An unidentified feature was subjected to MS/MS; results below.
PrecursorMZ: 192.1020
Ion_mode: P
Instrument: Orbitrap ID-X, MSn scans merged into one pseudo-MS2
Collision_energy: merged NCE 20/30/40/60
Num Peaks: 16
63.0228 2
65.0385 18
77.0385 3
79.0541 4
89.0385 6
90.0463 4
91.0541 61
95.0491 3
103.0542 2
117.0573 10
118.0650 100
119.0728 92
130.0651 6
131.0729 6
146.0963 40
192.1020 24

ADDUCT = [M+H]+
PRECURSOR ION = C11H14NO2+
DIAGNOSTIC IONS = 91.0541 = benzyl/tropylium; 77.0385 = phenyl
FORMULA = C11H13NO2
SMILES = CC(C(=O)O)N1CCc2ccccc21
